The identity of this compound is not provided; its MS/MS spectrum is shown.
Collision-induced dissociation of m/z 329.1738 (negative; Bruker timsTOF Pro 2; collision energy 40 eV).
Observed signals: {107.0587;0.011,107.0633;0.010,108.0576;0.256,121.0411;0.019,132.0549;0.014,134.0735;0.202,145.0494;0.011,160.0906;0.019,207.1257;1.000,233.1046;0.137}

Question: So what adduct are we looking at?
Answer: [M-H]-
Question: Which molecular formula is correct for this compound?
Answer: C16H22N6O2
Question: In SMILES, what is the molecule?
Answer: Cc1nccc(NC2COCCC2NC(=O)Cn2cncc2C)n1
